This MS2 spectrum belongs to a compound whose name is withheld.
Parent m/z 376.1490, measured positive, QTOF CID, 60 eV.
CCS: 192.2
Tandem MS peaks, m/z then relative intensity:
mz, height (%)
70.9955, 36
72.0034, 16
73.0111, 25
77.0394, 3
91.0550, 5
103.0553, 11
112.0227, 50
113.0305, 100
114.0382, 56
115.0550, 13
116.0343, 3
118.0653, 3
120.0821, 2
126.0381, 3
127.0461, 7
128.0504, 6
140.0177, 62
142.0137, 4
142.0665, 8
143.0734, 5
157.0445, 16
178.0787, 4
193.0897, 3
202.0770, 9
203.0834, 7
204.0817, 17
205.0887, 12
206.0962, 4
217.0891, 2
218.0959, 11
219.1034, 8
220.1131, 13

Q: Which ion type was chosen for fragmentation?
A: [M+H]+
Q: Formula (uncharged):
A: C22H21N3OS
Q: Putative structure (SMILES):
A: Cc1nc(C)c(C(=O)NCC(c2ccccc2)c2c[nH]c3ccccc23)s1
